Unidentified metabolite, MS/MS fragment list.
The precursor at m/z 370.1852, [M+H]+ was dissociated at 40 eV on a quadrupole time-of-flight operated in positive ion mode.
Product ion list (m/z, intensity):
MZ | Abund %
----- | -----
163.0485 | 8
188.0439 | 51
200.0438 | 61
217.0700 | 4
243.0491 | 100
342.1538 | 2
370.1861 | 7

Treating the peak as [M+H]+ leaves a neutral of 370.1852 - 1.0073 = 369.1779 Da.
Accurate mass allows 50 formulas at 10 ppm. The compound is C17H22F3N5O (+0.8 ppm, 8 rings plus double bonds).
My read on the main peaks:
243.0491 C9H6F3N4O+, loss of C8H17N
217.0700 C8H8F3N4+, loss of C9H15NO
200.0438 C8H5F3N3+, loss of C9H18N2O
188.0439 C7H5F3N3+, loss of C10H18N2O
Solution: 3-[(1-propylcyclobutyl)methyl]-1-{[6-(trifluoromethyl)-[1,2,4]triazolo[4,3-a]pyridin-3-yl]methyl}urea (C17H22F3N5O), SMILES CCCC1(CNC(=O)NCc2nnc3ccc(C(F)(F)F)cn23)CCC1.
Remember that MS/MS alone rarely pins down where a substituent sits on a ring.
